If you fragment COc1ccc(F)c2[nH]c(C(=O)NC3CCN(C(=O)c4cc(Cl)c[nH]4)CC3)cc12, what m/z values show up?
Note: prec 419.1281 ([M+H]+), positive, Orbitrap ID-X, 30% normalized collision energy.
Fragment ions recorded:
- x=56.0495; int=3; assignment=C3H6N+
- x=84.0807; int=46; assignment=C5H10N+
- x=101.1073; int=10; assignment=C5H13N2+
- x=110.0600; int=2; assignment=C6H8NO+
- x=127.0865; int=13; assignment=C6H11N2O+
- x=127.9897; int=3; assignment=C5H3ClNO+
- x=153.0659; int=6; assignment=C7H9N2O2+
- x=166.0664; int=6; assignment=C9H9FNO+
- x=178.0663; int=4
- x=192.0456; int=100; assignment=C10H7FNO2+
- x=210.0793; int=2; assignment=C10H13ClN3+
- x=211.0636; int=3; assignment=C10H12ClN2O+
- x=292.1459; int=66; assignment=C15H19FN3O2+
- x=318.1249; int=3; assignment=C16H17FN3O3+
